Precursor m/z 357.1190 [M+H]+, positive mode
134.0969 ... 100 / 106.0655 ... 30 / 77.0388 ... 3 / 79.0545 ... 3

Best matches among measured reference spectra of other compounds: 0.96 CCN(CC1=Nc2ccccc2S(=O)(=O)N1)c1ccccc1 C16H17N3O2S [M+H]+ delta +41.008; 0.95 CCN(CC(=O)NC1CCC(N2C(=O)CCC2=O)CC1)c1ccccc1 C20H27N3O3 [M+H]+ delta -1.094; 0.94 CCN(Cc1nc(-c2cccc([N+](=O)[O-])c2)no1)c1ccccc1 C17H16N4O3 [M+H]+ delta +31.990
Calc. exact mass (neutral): 356.1107
Which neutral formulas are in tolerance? C19H23Cl2FO (+2.0 ppm), C18H17FN4OS (+2.8 ppm), C16H27Cl2FOS (-7.4 ppm); 100 CHNOPSFCl formulas within 10 ppm
Molecular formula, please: C18H17FN4OS
Precursor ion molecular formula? C18H18FN4OS+
What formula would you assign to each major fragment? 134.0969 C9H12N+, 106.0655 C7H8N+, 77.0388 C6H5+
Hallmark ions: 77.0388 = phenyl
Putative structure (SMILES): CCN(Cc1nnc(C(=O)Nc2ccc(F)cc2)s1)c1ccccc1
Compound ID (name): 5-{[ethyl(phenyl)amino]methyl}-N-(4-fluorophenyl)-1,3,4-thiadiazole-2-carboxamide
Instrument: Bruker timsTOF Pro 2
CE: stepped 20/40/60 eV
Collision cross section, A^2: 190.6
